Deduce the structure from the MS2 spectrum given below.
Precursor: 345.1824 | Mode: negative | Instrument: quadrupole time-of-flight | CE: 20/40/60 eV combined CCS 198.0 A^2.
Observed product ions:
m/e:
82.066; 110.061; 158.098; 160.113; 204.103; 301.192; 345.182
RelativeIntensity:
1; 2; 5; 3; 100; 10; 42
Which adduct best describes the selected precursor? [M-H]-
Molecular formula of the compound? C19H26N2O4
How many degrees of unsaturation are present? 8
Anyone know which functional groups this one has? carboxylic acid, urea, benzene ring, piperidine
Write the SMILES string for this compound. O=C(O)c1ccccc1C1CCN(C(=O)NCCC2CCOC2)CC1
